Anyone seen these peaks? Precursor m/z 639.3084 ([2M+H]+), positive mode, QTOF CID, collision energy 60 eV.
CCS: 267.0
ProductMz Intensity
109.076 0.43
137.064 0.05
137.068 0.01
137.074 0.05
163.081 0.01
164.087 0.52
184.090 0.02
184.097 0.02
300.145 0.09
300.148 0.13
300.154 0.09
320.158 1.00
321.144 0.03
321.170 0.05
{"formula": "C17H19F2N3O", "fragments": "164.087 C10H11FN+; 109.076 C6H9N2+", "smiles": "Cc1n[nH]c(C)c1CC(=O)N1CCC(F)(c2ccccc2F)C1"}
